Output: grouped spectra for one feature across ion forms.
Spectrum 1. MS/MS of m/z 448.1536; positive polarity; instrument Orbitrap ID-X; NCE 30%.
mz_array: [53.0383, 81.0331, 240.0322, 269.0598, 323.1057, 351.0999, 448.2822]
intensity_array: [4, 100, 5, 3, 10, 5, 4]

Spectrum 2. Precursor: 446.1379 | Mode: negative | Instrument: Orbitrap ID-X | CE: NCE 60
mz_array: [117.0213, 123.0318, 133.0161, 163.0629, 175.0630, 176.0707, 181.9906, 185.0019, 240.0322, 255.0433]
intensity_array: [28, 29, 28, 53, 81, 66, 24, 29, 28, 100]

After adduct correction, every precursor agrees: 447.1463 from 448.1536 as [M+H]+; 447.1452 from 446.1379 as [M-H]-.
{"formula": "C21H25N3O6S", "fragments": "from the [M+H]+ precursor, 351.0999 C16H19N2O5S+, 323.1057 C15H19N2O4S+, 240.0322 C10H10NO4S+, 81.0331 C5H5O+, 53.0383 C4H5+", "smiles": "CCC1Oc2ccc(S(=O)(=O)N3CCC(C(=O)NCc4ccco4)CC3)cc2NC1=O", "name": "1-[(2-ETHYL-3-OXO-3,4-DIHYDRO-2H-1,4-BENZOXAZIN-6-YL)SULFONYL]-N-[(FURAN-2-YL)METHYL]PIPERIDINE-4-CARBOXAMIDE"}
